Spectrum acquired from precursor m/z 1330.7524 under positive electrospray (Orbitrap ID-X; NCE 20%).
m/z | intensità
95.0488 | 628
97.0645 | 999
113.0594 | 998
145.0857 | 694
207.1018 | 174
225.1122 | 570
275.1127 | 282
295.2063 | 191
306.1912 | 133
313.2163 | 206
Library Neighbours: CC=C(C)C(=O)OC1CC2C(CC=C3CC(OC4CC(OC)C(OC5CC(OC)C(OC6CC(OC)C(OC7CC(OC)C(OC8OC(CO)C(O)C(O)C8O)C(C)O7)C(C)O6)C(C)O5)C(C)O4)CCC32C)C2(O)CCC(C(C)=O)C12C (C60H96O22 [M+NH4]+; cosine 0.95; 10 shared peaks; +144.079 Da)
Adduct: [M+NH4]+
Formula: C67H108O25
Fragments: 313.2163 C21H29O2+, 275.1127 C12H19O7+, 113.0594 C6H9O2+, 97.0645 C6H9O+, 95.0488 C6H7O+
Groups: ester, ketone, alcohol, methoxy, glycoside, steroid-type tetracycle
Smiles: CC=C(C)C(=O)OC1CC2C(CC=C3CC(OC4CC(OC)C(OC5CC(OC)C(OC6CC(OC)C(OC7CC(OC)C(OC8CC(OC)C(OC9OC(CO)C(O)C(O)C9O)C(C)O8)C(C)O7)C(C)O6)C(C)O5)C(C)O4)CCC32C)C2(O)CCC(C(C)=O)C12C
